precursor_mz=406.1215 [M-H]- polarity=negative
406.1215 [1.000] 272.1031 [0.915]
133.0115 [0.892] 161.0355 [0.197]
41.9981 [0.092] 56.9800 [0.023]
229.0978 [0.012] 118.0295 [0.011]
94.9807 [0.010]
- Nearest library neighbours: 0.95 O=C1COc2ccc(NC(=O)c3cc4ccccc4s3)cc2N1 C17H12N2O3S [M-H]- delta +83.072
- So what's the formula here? C22H21N3O3S
- Looking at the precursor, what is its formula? C22H20N3O3S-
- Any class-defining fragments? 41.9981 = cyanate
- Sum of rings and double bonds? 14
- Assigned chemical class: Organoheterocyclic compounds > Benzothiophenes > 1-benzothiophenes
- Compound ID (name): ANA-12
- SMILES: O=C(Nc1ccccc1C(=O)NC1CCCCNC1=O)c1cc2ccccc2s1
- Instrument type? Orbitrap ID-X
- Which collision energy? NCE 20/30/60 merged
